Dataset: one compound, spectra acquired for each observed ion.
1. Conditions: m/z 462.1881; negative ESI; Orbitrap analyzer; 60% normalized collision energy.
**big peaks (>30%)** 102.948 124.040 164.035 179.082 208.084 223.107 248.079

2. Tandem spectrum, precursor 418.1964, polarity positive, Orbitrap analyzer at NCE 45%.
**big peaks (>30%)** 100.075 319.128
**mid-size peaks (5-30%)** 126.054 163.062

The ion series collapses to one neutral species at 417.1899 from 462.1881 as [M+HCOO]-, 417.1891 from 418.1964 as [M+H]+.
From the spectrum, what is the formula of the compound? C21H27N3O6
MS2 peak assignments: from the [M+HCOO]- precursor, 164.035 C8H6NO3-
Structural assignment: COc1ccc(NC(=O)Cn2cc(OC)c(=O)cc2CN2CCOCC2)cc1OC
